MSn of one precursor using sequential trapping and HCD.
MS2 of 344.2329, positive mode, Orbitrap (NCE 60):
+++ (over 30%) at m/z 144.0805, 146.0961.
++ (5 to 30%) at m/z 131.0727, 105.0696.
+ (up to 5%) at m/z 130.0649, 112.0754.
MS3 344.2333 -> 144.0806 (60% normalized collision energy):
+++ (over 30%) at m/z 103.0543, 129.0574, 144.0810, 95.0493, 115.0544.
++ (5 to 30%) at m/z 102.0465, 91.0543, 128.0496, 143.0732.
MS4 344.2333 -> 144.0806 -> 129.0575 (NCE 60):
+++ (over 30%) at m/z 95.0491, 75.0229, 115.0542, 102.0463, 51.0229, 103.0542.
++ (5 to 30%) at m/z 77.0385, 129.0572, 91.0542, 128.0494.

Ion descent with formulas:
C20H30N3O2+ -(C10H20N2O2)-> C10H10N+ -(CH3)-> C9H7N+
{"adduct": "[M+H]+", "formula": "C20H29N3O2", "smiles": "CC(C)C(=O)N1CCC(C(=O)NC2CN(C)Cc3ccccc32)CC1"}
